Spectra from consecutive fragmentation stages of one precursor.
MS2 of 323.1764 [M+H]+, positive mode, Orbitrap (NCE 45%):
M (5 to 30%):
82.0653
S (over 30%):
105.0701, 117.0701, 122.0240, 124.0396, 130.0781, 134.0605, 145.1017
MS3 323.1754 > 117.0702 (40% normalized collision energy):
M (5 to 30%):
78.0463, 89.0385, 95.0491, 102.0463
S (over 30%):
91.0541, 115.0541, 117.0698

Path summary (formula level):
C20H23N2O2+ -(C11H14N2O2)-> C9H9+
Write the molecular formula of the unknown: C20H22N2O2. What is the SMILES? Cc1ccccc1C1CC(N(C(=O)c2cncc(O)c2)C2CC2)C1.
